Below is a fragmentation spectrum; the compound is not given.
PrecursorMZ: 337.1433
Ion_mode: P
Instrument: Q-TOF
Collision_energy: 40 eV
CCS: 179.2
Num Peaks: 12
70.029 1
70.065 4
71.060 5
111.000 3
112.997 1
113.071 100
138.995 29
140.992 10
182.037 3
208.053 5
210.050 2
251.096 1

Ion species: [M+H]+. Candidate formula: C16H21ClN4O2. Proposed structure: O=C1NCCN1CCN1CCN(C(=O)c2ccccc2Cl)CC1.
